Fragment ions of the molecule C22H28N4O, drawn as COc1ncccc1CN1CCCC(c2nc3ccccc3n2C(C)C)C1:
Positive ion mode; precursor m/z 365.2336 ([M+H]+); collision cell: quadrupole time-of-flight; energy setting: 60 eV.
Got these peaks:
65.039 = 45 "C5H5+", 78.034 = 30 "C5H4N+", 92.050 = 1000 "C6H6N+", 94.065 = 169 "C6H8N+", 122.060 = 280 "C7H8NO+", 132.068 = 22 "C8H8N2+", 145.076 = 85 "C9H9N2+", 171.092 = 25 "C11H11N2+", 173.108 = 56 "C11H13N2+", 187.124 = 21 "C12H15N2+"
